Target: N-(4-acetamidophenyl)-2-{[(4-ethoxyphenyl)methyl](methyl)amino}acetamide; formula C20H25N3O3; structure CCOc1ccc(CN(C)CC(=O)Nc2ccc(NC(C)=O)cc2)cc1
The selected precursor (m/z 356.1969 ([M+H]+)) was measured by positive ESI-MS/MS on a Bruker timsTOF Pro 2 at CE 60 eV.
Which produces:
(77.039 12.5)
(79.054 3.3)
(107.050 100.0)
(120.082 2.6)
Collision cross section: 193.2
